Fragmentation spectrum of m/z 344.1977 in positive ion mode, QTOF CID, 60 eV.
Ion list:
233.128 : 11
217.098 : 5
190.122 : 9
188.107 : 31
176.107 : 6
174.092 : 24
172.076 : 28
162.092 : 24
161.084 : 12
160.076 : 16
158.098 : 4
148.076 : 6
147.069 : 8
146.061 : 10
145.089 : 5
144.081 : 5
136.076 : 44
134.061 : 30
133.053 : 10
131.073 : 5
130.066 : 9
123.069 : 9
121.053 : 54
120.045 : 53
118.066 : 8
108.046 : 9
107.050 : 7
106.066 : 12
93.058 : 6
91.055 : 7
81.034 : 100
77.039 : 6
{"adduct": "[M+H]+", "neutral_mass": "343.1896", "precursor_ion": "C19H26N3O3+", "fragments": "121.053 C7H7NO+; 120.045 C7H6NO+; 81.034 C5H5O+", "formula": "C19H25N3O3", "rdbe": "9", "groups": "methoxy; aniline nitrogen; urea; benzene ring; pyrrolidine; furan", "smiles": "COc1ccccc1N1CCC(CNC(=O)N(C)Cc2ccco2)C1"}
